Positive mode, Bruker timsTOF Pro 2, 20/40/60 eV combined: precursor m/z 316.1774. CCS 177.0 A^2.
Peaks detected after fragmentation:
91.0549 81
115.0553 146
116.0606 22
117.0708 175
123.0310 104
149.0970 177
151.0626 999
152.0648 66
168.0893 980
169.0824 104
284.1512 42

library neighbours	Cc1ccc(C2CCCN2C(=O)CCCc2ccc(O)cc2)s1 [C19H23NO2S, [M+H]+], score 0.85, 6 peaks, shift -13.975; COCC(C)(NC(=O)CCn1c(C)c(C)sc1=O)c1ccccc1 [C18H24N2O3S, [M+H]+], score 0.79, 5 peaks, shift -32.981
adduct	[M+H]+
candidate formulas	C8H23ClFN9O (+1.0 ppm), C10H27Cl2N7 (-1.2 ppm), C16H21N5O2 (+1.9 ppm), C9H26FN7S2 (+8.3 ppm), C13H25N5O2S (-8.8 ppm); 24 CHNOPSFCl formulas within 10 ppm
formula	C16H21N5O2
smiles	COCC(C)(NC(=O)c1nc2n(n1)CCCN2)c1ccccc1
